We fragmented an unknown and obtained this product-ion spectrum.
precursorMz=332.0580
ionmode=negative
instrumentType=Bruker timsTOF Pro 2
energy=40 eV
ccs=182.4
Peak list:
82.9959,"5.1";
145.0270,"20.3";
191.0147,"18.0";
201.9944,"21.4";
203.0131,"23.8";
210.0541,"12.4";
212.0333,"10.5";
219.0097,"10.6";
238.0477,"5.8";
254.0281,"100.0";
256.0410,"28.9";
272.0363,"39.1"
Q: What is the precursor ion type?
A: [M-H]-
Q: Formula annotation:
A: C14H14F3NO3S
Q: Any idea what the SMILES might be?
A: COC(=O)C1(NC(=O)c2ccc(C(F)(F)F)cc2)CCSC1
